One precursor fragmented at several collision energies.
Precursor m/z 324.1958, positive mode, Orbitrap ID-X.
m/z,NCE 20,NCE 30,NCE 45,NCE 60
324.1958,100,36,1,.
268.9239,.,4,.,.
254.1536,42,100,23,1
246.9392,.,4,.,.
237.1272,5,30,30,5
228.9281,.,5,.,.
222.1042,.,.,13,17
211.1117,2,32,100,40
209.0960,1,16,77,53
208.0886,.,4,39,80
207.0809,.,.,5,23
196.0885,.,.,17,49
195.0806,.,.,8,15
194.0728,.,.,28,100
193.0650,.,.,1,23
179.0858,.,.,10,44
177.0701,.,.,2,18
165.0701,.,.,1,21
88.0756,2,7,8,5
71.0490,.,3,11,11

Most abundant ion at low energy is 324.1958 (C21H26NO2+); at high energy it is 194.0728 (C14H10O+).
Selected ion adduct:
[M+H]+
Product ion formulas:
254.1536 C17H20NO+, 237.1272 C17H17O+, 222.1042 C16H14O+, 211.1117 C15H15O+, 209.0960 C15H13O+, 208.0886 C15H12O+, 207.0809 C15H11O+, 196.0885 C14H12O+
Best-fit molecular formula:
C21H25NO2
Q: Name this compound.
1-[5-(4-METHOXYPHENYL)-1-METHYL-1,2,3,4-TETRAHYDROISOQUINOLIN-2-YL]BUTAN-1-ONE
What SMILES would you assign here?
O=C(CCC)N1CCc2c(-c3ccc(OC)cc3)cccc2C1C
